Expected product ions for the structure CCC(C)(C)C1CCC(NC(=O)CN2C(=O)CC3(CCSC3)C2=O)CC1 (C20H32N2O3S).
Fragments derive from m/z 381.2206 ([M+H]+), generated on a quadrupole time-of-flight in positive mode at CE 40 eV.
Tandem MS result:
184.044[1.00] C8H10NO2S+
97.102[0.17] C7H13+
212.038[0.17] C9H10NO3S+
99.027[0.12] C5H7S+
83.086[0.10] C6H11+
156.049[0.07] C7H10NOS+
186.040[0.06]
71.086[0.06] C5H11+
229.064[0.05] C9H13N2O3S+
124.077[0.04] C7H10NO+
127.022[0.04] C6H7OS+
142.033[0.04] C6H8NOS+
69.070[0.03] C5H9+
113.043[0.02] C6H9S+
